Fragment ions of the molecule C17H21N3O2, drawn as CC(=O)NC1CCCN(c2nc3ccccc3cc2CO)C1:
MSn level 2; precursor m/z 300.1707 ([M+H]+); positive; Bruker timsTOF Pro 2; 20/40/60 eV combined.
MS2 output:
Peak	mass	rel_int	Annotation
1	82.065	0.11	C5H8N+
2	84.081	0.10	C5H10N+
3	115.054	0.22
4	116.052	0.09
5	124.076	0.11	C7H10NO+
6	142.065	0.44	C10H8N+
7	159.092	0.11	C10H11N2+
8	171.092	0.41	C11H11N2+
9	182.085	0.08	C12H10N2+
10	195.092	0.11	C13H11N2+
11	197.105	0.09
12	223.123	0.32	C15H15N2+
13	240.150	0.20	C15H18N3+
14	241.142	0.11
15	282.161	1.00	C17H20N3O+
16	300.171	0.52	C17H22N3O2+
Ion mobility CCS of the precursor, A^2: 167.7
